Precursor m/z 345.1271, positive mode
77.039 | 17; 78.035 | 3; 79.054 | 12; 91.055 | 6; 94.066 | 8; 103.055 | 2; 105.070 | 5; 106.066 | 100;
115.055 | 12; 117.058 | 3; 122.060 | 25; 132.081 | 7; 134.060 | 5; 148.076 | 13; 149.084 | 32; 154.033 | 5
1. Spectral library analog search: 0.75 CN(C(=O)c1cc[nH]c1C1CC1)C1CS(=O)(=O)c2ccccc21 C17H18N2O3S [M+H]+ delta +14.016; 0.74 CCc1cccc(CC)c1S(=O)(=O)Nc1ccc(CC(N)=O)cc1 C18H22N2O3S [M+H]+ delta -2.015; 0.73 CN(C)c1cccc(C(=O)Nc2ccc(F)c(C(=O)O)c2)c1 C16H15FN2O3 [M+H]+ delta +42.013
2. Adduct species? [M+H]+
3. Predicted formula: C18H20N2O3S
4. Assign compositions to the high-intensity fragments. 149.084 C9H11NO+; 148.076 C9H10NO+; 132.081 C9H10N+; 115.055 C9H7+; 106.066 C7H8N+; 91.055 C7H7+; 79.054 C6H7+; 77.039 C6H5+
5. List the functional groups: amide; sulfonamide; benzene ring
6. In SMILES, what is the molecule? c1cc(N(C)C(C)=O)ccc1S(=O)(=O)NC1CC1c1ccccc1
7. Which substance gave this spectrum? N-methyl-N-{4-[(2-phenylcyclopropyl)sulfamoyl]phenyl}acetamide
8. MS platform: Bruker timsTOF Pro 2
9. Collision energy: 60 eV
10. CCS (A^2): 186.7
